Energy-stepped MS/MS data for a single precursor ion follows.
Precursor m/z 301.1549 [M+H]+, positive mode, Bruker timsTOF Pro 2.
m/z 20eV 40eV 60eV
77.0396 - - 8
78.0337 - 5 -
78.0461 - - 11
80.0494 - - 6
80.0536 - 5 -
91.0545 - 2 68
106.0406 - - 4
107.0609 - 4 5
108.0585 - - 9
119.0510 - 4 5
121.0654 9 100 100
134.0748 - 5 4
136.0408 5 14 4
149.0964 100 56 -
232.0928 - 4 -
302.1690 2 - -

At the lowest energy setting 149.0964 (C10H13O+) is the base peak; at the highest, 121.0654 (C8H9O+) is.
Annotate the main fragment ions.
149.0964 C10H13O+; 136.0408 C7H6NO2+; 121.0654 C8H9O+; 91.0545 C7H7+; 78.0461 C6H6+
Which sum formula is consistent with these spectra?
C17H20N2O3
2D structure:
CCC(NC(=O)Cn1ccccc1=O)c1ccc(OC)cc1
What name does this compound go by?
N-[1-(4-methoxyphenyl)propyl]-2-(2-oxo-1,2-dihydropyridin-1-yl)acetamide
